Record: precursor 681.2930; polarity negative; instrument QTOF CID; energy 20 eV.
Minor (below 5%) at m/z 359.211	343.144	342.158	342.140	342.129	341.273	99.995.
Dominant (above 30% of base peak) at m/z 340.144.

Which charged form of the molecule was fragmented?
[2M-H]-
Deduce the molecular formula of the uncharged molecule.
C16H24ClN3O3
Candidate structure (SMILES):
CCN(CC(=O)O)C1CCN(C(=O)c2cc(Cl)cn2CC)CC1
Name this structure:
2-{[1-(4-chloro-1-ethyl-1H-pyrrole-2-carbonyl)piperidin-4-yl](ethyl)amino}acetic acid
